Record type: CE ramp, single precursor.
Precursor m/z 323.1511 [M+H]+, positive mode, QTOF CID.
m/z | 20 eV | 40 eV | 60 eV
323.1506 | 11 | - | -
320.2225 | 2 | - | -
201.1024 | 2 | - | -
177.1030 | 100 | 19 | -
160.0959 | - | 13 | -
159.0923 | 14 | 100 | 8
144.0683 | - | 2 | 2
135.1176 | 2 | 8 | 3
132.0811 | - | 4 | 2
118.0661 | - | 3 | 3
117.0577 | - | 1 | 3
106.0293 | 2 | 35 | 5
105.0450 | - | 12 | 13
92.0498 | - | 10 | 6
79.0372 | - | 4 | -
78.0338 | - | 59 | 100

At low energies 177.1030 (C10H13N2O+) dominates the spectrum; 78.0338 (C5H4N+) does so at high energies.
1. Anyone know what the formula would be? C18H18N4O2
2. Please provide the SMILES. CC(C)C(NC(=O)c1ccccn1)c1nc(-c2ccccc2)no1
